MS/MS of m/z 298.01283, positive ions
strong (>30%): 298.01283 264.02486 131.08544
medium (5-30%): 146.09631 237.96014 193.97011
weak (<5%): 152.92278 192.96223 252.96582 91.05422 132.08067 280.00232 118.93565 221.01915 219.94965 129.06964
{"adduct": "[M+H]+", "formula": "C13H12ClNOS2", "fragments": "152.92278 C3H2ClOS2+, 146.09631 C10H12N+, 131.08544 C10H11+", "diagnostic_ions": "91.05422 = benzyl/tropylium", "smiles": "CC1c2ccccc2CCN1c1ssc(=O)c1Cl", "instrument": "Orbitrap ID-X", "collision_energy": "NCE 20%"}
